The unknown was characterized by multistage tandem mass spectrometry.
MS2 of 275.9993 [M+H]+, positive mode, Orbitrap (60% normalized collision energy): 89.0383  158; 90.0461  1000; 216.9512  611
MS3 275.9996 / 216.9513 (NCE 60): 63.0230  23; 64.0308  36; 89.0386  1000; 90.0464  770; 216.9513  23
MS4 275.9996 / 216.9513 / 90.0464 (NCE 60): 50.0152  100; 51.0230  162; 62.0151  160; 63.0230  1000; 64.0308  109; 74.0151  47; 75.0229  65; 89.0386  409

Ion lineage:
C8H11IN3+, minus CH5N3 gives C7H6I+, minus I gives C7H6+
1. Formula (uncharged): C8H10IN3
2. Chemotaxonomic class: Benzenoids > Benzene and substituted derivatives > Halobenzenes
3. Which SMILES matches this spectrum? NC(N)=NCc1cccc(I)c1
4. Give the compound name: Iobenguane
